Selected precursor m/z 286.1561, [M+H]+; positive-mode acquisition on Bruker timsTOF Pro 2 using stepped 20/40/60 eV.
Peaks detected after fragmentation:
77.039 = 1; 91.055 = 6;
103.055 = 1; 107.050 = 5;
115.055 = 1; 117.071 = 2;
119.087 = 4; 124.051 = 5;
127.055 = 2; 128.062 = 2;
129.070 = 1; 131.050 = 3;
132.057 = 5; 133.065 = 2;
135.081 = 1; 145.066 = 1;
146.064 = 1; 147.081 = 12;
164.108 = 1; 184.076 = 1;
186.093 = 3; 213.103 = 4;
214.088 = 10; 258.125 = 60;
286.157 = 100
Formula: C16H19N3O2
Groups: phenol, aniline nitrogen, benzene ring, pyrimidine
Name: 3-(6-ethoxypyrimidin-4-yl)-2,3,4,5-tetrahydro-1H-3-benzazepin-7-ol
Smiles: CCOc1cc(N2CCc3ccc(O)cc3CC2)ncn1
